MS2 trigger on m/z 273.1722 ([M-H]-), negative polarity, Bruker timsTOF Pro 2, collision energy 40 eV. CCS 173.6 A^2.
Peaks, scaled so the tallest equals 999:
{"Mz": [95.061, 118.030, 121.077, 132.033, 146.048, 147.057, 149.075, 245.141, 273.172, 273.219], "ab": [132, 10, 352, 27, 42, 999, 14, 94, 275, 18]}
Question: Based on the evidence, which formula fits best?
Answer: C15H22N4O
Question: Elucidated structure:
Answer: Cc1cc(NC(=O)N2CC(N)C3(CCC3)C2)c(C)cn1
